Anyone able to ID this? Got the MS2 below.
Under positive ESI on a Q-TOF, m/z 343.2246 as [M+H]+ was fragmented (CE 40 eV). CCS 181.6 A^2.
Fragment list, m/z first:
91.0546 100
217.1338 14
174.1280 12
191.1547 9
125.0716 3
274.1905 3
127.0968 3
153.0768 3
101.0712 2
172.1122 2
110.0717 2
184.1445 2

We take [M+H]+, so the intact neutral weighs 343.2246 - 1.0073 = 342.2173 Da.
A 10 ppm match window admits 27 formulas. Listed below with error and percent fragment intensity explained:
C18H26N6O +1.5 ppm, 100%
C15H27FN6O2 -1.8 ppm, 88%
C16H31N4O2P -3.3 ppm, 88%
C15H30N6OS -8.3 ppm, 88%
C18H31FN2OS +9.4 ppm, 85%
Fragment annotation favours C18H26N6O, with a +1.5 ppm error and RDBE of 9.
The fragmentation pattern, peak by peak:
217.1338 C13H17N2O+, loss of C5H10N4
191.1547 C12H19N2+, loss of C6H8N4O
174.1280 C12H16N+, loss of C6H11N5O
125.0716 C6H9N2O+, loss of C12H18N4
91.0546 C7H7+, loss of C11H20N6O; benzyl/tropylium
Portions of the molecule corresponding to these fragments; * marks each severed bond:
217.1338 *C(=O)NC1CN(Cc2ccccc2)CC1C
191.1547 *NC1CN(Cc2ccccc2)CC1C
174.1280 *C1CN(Cc2ccccc2)CC1C
125.0716 *C(=O)NC1CN(*)CC1C
What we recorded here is 1-(1-benzyl-4-methylpyrrolidin-3-yl)-3-[1-(1H-1,2,4-triazol-1-yl)propan-2-yl]urea, with formula C18H26N6O and SMILES CC(Cn1cncn1)NC(=O)NC1CN(Cc2ccccc2)CC1C.
Record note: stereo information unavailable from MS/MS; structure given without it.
